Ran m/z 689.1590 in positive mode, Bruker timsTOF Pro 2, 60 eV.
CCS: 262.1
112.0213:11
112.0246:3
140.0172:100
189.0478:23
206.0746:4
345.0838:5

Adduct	[2M+H]+
Formula	C16H16N4OS2
Fragments	345.0838 C16H17N4OS2+, 206.0746 C10H12N3S+, 189.0478 C10H9N2S+, 140.0172 C6H6NOS+, 112.0213 C5H6NS+
Rdbe	11
Smiles	CC(NC(=O)CCc1cscn1)c1nc(-c2ccncc2)cs1
